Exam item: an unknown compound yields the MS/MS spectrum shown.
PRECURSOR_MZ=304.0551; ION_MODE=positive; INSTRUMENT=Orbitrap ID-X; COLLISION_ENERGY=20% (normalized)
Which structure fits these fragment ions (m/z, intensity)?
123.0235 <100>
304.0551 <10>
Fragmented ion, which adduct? [M+H]+. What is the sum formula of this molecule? C14H10FN3O2S. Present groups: amide, benzene ring, thiophene, aryl fluoride. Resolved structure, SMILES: C(=O)(Nc1nnc(Cc2cccs2)o1)c1ccc(F)cc1.
